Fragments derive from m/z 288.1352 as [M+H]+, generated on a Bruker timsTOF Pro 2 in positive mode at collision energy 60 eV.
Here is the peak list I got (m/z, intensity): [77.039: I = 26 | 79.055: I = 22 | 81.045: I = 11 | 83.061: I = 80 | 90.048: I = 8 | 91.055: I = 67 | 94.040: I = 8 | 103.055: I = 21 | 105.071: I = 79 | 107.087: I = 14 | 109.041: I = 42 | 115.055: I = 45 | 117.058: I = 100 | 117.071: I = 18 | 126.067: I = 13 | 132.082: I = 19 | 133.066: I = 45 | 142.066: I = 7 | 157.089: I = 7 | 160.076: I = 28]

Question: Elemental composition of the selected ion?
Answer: C15H18N3O3+
Question: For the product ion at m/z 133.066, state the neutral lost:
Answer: C6H9N3O2
Question: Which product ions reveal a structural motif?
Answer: 91.055 = benzyl/tropylium, 77.039 = phenyl
Question: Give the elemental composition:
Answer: C15H17N3O3
Question: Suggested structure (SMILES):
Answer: Cc1cccc(C(NC(=O)c2ccnn2C)C(=O)O)c1C
